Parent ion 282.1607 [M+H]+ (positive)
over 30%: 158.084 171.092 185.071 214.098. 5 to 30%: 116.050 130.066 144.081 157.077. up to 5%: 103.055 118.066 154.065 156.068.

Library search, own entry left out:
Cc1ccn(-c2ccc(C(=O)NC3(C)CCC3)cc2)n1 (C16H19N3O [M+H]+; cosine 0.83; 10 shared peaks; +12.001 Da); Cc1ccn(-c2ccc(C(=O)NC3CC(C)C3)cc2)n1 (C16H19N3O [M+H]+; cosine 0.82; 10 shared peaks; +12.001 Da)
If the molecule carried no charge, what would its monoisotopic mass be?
281.1528
Anyone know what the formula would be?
C17H19N3O
What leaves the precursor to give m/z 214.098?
C5H8
SMILES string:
Cn1nc(-c2ccccc2)cc1C(=O)N1CCC12CCC2
Q: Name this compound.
1-(1-methyl-3-phenyl-1H-pyrazole-5-carbonyl)-1-azaspiro[3.3]heptane
Instrument:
Bruker timsTOF Pro 2
Which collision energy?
40 eV
Collision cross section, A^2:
172.6
